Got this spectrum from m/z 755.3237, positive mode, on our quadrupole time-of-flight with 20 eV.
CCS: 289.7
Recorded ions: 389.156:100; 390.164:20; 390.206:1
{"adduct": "[2M+Na]+", "neutral_mass": "366.1667", "formula": "C18H21F3N4O"}
